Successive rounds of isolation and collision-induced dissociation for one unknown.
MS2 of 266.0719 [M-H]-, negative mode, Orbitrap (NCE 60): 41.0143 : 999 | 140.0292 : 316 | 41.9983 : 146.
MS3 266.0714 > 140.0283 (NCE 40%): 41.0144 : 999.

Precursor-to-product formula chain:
C10H12N5O2S- -(C5H6N2O2)-> C5H6N3S-
Elemental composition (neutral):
C10H13N5O2S
SMILES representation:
O=C(Nc1nc(C2CC2)ns1)NC1CCNC1=O
